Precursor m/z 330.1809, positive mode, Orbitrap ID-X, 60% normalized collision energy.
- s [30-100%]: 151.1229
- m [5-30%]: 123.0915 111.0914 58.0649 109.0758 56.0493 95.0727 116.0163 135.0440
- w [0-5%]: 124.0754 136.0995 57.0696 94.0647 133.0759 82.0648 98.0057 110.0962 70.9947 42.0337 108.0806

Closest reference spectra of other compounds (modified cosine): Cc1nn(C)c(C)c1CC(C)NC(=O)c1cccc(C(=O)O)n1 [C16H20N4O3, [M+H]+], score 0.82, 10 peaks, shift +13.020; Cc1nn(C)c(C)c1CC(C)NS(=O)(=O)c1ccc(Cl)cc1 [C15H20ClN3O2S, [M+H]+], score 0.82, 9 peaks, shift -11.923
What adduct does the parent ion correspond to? [M+H]+
Which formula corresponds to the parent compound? C18H23N3O3
Structure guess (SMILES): CCC(NC(=O)Cc1cccc(C(=O)O)c1)c1c(C)nn(C)c1C
